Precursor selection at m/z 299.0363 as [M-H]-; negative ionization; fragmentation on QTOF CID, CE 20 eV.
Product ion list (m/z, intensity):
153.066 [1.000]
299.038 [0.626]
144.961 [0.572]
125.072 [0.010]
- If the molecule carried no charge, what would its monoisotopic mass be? 300.0432
- Formula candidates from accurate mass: C12H5F5N4 (+0.5 ppm), C13H14Cl2N2O2 (+1.1 ppm), C9H14FO8P (+8.5 ppm); 69 CHNOPSFCl formulas within 10 ppm
- Elemental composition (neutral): C13H14Cl2N2O2
- Degree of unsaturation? 7
- Candidate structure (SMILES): Clc1ccc(Cl)c(C(=O)NCC2CCCC(=O)N2)c1
